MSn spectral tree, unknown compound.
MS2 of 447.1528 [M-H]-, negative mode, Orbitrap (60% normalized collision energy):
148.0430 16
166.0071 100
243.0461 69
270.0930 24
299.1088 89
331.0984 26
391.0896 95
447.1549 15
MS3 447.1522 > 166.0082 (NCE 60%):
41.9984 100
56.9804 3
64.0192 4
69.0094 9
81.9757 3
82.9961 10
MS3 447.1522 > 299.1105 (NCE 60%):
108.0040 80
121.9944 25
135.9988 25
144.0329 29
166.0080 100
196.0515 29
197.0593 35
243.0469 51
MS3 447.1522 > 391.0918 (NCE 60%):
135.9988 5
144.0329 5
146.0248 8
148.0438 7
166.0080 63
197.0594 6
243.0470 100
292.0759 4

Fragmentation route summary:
C21H27N4O3S2- -(C15H23NO2S)-> C6H4N3OS-
C21H27N4O3S2- -(C4H8)-> C17H19N4O3S2-
formula: C21H28N4O3S2
smiles: CC(C)(C)n1nc2c(c1NC(=O)c1ccc(S(=O)(=O)N3CCCCC3)cc1)CSC2
